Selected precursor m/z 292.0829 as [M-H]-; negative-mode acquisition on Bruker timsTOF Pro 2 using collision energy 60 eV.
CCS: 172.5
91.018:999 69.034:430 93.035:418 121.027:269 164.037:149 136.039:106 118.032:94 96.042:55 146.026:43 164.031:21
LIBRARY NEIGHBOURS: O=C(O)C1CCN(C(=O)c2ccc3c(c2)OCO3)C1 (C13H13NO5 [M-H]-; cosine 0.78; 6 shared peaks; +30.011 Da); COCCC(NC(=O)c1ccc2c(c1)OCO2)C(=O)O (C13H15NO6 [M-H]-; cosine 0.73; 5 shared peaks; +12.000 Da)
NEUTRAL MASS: 293.0899
FORMULA: C14H15NO6
FRAGMENTS: 93.035 C6H5O-, 91.018 C6H3O-, 69.034 C4H5O-
SMILES: O=C(c1ccc2c(c1)OCO2)N1CCC(O)(C(=O)O)CC1
